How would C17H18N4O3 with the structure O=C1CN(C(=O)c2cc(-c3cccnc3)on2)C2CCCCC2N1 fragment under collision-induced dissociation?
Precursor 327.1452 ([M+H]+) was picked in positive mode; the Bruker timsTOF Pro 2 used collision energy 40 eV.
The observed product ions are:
{78.0340, 13} "C5H4N+"
{79.0542, 25} "C6H7+"
{81.0699, 94} "C6H9+"
{98.0965, 100} "C6H12N+"
{101.0349, 47} "C3H5N2O2+"
{106.0288, 22} "C6H4NO+"
{147.0558, 56} "C8H7N2O+"
{153.1033, 16} "C8H13N2O+"
Collision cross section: 192.5
